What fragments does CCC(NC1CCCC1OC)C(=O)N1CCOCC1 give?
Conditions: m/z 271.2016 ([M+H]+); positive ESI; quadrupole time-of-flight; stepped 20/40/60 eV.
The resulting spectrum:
mz <- c(67.054, 99.081, 124.113, 156.139, 271.202)
abundance <- c(11, 10, 42, 100, 39)
